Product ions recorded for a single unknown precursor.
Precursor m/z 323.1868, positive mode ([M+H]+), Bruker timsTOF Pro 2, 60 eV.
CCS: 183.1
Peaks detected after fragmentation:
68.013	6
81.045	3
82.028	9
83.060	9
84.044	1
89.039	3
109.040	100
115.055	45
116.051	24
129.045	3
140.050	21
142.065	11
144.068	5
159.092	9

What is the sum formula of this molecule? C19H22N4O
Deduced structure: Cc1c(C(=O)NC2(c3cccc(C#N)c3)CC2)cnn1C(C)(C)C
